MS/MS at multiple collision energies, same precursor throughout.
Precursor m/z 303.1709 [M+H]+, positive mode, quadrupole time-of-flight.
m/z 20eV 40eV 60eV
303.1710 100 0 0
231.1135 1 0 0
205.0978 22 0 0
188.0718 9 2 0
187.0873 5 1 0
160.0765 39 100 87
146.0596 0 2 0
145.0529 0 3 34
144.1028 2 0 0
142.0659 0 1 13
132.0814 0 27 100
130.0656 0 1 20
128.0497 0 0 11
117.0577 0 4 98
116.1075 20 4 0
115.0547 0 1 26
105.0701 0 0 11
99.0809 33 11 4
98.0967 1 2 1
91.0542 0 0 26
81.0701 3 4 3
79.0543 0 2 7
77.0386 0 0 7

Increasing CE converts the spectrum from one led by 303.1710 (C17H23N2O3+) to one led by 132.0814 (C9H10N+).
Give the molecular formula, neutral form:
C17H22N2O3
Candidate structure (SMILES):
CC(NC(=O)C1CC(=O)N(C)c2ccccc21)C1CCCO1
